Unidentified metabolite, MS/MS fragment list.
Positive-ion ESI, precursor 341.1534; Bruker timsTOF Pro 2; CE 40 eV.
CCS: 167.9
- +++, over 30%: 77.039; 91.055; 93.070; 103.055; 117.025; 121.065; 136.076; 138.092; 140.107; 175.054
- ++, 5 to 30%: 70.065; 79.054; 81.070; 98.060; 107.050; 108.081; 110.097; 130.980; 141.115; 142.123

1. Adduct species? [M+H]+
2. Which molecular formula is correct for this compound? C16H24N2O4S
3. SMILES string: O=S(=O)(N1CCCC1c1ccco1)N1CCOC2CCCCC21
4. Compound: 4-{[2-(furan-2-yl)pyrrolidin-1-yl]sulfonyl}-octahydro-2H-1,4-benzoxazine
